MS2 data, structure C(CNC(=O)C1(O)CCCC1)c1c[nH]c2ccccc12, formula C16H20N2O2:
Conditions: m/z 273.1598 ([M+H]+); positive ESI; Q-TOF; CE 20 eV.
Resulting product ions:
peak	mz	Abundance (%)	Annotation
1	95.050	3.1	C6H7O+
2	144.082	100.0	C10H10N+
3	187.087	16.7	C11H11N2O+
4	210.129	9.8
5	227.155	3.6	C15H19N2+
6	238.123	6.3	C16H16NO+
7	255.150	14.3	C16H19N2O+
8	273.160	4.5	C16H21N2O2+
